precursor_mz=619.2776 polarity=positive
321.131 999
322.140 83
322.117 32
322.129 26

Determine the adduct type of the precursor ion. [2M+Na]+. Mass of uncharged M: 298.1430. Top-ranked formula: C16H18N4O2. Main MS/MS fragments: 321.131 C16H18N4NaO2+. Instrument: Bruker timsTOF Pro 2. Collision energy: 20/40 eV combined. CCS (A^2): 258.6.
